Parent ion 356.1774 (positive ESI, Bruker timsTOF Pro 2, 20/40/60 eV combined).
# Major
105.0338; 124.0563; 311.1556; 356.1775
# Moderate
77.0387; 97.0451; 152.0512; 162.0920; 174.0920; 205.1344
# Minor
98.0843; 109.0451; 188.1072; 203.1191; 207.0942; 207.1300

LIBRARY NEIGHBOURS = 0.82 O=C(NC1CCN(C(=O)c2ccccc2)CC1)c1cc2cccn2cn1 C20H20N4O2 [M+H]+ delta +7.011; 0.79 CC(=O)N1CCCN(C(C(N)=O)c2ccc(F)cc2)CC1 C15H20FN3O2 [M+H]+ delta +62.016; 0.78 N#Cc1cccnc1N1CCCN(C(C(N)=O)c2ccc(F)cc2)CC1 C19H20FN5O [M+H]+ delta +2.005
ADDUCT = [M+H]+
FORMULA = C20H22FN3O2
DIAGNOSTIC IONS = 109.0451 = fluorobenzyl; 105.0338 = benzoyl; 77.0387 = phenyl
SMILES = NC(=O)C(c1ccc(F)cc1)N1CCCN(C(=O)c2ccccc2)CC1
